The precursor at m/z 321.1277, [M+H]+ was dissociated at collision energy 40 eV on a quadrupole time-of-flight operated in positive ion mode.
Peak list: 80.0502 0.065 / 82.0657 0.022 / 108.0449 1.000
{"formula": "C16H20N2O3S", "smiles": "CCC(CS(=O)(=O)c1ccccc1)NC(=O)c1cccn1C"}
